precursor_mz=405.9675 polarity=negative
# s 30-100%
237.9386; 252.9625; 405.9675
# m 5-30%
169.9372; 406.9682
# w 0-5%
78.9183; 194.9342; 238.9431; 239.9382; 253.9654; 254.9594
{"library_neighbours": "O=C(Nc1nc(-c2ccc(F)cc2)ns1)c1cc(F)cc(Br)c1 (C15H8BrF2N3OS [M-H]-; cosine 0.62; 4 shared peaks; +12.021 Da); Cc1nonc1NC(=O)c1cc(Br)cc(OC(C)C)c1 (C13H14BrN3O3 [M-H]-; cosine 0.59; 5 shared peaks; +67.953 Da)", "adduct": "[M-H]-", "formula": "C16H11BrFN3O2S", "smiles": "n1sc(NC(=O)c2cc(Br)cc(OC)c2)nc1-c1ccc(F)cc1", "name": "3-bromo-N-[3-(4-fluorophenyl)-1,2,4-thiadiazol-5-yl]-5-methoxybenzamide", "instrument": "Bruker timsTOF Pro 2", "collision_energy": "20/40/60 eV combined", "ccs": "187.0"}
